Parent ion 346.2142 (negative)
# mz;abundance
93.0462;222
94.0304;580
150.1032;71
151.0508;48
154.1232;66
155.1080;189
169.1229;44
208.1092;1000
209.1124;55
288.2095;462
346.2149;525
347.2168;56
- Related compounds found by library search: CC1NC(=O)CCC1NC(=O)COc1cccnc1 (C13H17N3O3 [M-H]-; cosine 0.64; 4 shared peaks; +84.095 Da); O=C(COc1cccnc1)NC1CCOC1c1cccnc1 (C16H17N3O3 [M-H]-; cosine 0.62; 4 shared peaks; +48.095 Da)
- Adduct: [M-H]-
- Which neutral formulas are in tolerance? C19H29N3O3 (+1.7 ppm), C17H31F2N3S (+2.3 ppm), C17H26FN7 (-5.5 ppm), C12H26FN9O2 (+6.1 ppm), C14H27F2N7O (-8.8 ppm); 20 CHNOPSFCl formulas within 10 ppm
- Anyone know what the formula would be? C19H29N3O3
- Key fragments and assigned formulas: 288.2095 C17H26N3O-, 208.1092 C10H14N3O2-, 94.0304 C5H4NO-
- Ring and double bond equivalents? 7
- In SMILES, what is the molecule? CC(CNC(=O)C1CCC(C)(C)CC1)NC(=O)COc1cccnc1
- MS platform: Bruker timsTOF Pro 2
- CE: stepped 20/40/60 eV
- CCS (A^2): 186.4
